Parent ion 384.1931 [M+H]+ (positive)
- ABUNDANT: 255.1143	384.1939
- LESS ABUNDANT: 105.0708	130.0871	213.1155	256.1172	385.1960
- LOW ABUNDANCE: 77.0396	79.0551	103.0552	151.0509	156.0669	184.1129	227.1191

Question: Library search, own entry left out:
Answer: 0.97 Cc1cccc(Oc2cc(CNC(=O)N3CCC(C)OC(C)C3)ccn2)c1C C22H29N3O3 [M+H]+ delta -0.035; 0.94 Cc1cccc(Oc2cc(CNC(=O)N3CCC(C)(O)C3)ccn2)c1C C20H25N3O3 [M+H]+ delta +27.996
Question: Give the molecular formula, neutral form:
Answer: C21H25N3O4
Question: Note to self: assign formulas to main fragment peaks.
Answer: 255.1143 C15H15N2O2+, 213.1155 C14H15NO+, 130.0871 C6H12NO2+, 105.0708 C8H9+
Question: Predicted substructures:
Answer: urea; benzene ring; pyridine; morpholine
Question: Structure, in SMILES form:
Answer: Cc1cccc(Oc2cc(CNC(=O)N3CC4COCC(C3)O4)ccn2)c1C
Question: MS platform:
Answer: Bruker timsTOF Pro 2
Question: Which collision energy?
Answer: stepped 20/40/60 eV
